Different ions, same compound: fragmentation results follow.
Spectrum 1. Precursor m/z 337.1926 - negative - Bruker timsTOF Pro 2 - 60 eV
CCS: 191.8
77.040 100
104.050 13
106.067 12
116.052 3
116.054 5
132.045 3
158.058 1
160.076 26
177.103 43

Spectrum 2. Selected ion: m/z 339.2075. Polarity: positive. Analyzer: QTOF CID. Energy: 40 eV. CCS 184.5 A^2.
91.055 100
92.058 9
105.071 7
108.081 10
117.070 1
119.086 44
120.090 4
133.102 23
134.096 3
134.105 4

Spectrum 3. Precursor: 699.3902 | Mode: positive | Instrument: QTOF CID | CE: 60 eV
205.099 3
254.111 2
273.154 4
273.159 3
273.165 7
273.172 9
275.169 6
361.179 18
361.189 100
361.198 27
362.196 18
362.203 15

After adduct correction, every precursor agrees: 338.1999 from 337.1926 as [M-H]-; 338.2002 from 339.2075 as [M+H]+; 338.2005 from 699.3902 as [2M+Na]+.
Which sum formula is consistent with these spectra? C21H26N2O2
Q: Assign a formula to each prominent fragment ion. from the [M-H]- precursor, 177.103 C10H13N2O-, 160.076 C10H10NO-, 106.067 C7H8N-, 104.050 C7H6N-, 77.040 C6H5-
2D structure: CCc1ccc(CCC(=O)NC(C)C(=O)NCc2ccccc2)cc1
Known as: N-benzyl-2-[3-(4-ethylphenyl)propanamido]propanamide
